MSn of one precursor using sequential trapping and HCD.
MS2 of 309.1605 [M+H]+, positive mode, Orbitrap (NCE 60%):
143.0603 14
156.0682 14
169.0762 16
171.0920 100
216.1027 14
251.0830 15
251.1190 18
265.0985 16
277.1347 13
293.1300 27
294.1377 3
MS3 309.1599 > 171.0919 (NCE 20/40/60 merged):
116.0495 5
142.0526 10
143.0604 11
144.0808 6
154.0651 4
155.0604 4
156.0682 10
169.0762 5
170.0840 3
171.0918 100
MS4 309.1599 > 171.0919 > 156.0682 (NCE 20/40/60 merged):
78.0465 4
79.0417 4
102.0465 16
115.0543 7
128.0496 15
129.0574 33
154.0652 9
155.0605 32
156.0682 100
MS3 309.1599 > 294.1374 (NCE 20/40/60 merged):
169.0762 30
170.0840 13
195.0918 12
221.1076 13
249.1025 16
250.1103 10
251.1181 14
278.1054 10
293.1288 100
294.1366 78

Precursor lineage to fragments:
C19H21N2O2+ -(C8H10O2)-> C11H11N2+ -(CH3)-> C10H8N2+
C19H21N2O2+ -(CH3)-> C18H18N2O2+
So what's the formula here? C19H20N2O2. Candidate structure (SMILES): COc1ccc(C=C2CCCN=C2c2cccnc2)c(OC)c1. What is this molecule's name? Gts-21.
